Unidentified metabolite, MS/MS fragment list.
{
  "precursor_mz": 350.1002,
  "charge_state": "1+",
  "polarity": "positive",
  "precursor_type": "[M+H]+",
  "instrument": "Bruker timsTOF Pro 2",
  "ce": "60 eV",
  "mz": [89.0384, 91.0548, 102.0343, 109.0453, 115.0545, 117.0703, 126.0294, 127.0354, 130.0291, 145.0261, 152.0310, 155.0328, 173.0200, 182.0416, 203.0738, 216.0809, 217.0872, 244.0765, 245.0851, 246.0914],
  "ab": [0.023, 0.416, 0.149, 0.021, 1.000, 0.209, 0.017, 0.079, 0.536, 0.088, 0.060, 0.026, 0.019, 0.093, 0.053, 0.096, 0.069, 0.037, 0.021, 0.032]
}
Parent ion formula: C18H15F3NO3+. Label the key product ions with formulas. 216.0809 C16H10N+; 182.0416 C9H6F2NO+; 145.0261 C7H4F3+; 130.0291 C8H4NO+; 117.0703 C9H9+; 115.0545 C9H7+; 102.0343 C7H4N+; 91.0548 C7H7+. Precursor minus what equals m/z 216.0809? C2H5F3O3. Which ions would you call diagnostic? 91.0548 = benzyl/tropylium. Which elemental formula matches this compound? C18H14F3NO3. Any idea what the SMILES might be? O=C(O)c1ccc2c(c1)CN(C(=O)c1ccccc1C(F)(F)F)CC2. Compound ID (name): 2-[2-(trifluoromethyl)benzoyl]-1,2,3,4-tetrahydroisoquinoline-7-carboxylic acid.
